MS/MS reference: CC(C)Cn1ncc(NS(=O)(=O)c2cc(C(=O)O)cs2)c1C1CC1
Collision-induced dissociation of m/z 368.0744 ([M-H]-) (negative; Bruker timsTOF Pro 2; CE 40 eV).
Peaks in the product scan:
63.962 5
80.980 19
121.064 17
122.071 8
178.135 100
226.134 2
242.096 13
